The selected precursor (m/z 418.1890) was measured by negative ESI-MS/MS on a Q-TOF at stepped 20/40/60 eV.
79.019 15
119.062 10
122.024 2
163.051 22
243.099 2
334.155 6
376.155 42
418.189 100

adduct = [M-H]-
neutral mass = 419.1957
candidate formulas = C23H25N5O3 (+1.3 ppm), C14H34ClN5O5S (-1.5 ppm), C21H27F2N5S (+1.8 ppm), C17H27F2N5O5 (-4.2 ppm), C23H28ClF2N3 (+5.5 ppm); 109 CHNOPSFCl formulas within 10 ppm
formula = C23H25N5O3
rdbe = 14
smiles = Cc1oc2ncn(C)c(=O)c2c1C(=O)Nc1cc(C(C)(C)C)nn1Cc1ccccc1
